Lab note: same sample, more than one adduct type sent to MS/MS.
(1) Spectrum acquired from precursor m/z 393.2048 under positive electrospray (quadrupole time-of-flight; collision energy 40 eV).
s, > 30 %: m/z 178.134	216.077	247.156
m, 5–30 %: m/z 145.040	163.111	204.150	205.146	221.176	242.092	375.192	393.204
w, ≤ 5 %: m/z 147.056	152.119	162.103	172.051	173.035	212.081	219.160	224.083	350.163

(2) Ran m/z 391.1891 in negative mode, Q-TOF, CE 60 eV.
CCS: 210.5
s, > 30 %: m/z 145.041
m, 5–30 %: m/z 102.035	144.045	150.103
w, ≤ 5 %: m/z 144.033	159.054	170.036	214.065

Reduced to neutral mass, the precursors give 392.1975 from 393.2048 as [M+H]+; 392.1964 from 391.1891 as [M-H]-.
1. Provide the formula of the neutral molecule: C21H24N6O2
2. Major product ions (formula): from the [M-H]- precursor, 170.036 C9H4N3O-; 150.103 C8H12N3-; 145.041 C8H5N2O-; 102.035 C7H4N-
3. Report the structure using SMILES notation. Cc1cc(C(C)C)nc(N2CCN(C(=O)c3nc4ccccc4c(=O)[nH]3)CC2)n1
